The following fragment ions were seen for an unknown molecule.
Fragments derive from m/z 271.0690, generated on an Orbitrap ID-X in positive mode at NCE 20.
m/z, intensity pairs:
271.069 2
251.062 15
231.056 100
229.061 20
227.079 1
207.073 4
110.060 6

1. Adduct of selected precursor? [M+H]+
2. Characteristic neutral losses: FH (hydrogen fluoride) to 251.062
3. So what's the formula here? C12H9F3N2O2
4. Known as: 1-(pyridin-2-ylmethyl)-4-(trifluoromethyl)-1H-pyrrole-3-carboxylic acid
5. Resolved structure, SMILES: O=C(O)c1cn(Cc2ccccn2)cc1C(F)(F)F
